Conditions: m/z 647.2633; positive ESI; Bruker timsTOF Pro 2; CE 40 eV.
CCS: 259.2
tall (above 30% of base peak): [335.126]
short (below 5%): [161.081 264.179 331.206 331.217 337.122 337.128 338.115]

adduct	[2M+Na]+
neutral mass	312.1368
formula	C12H20N6O2S
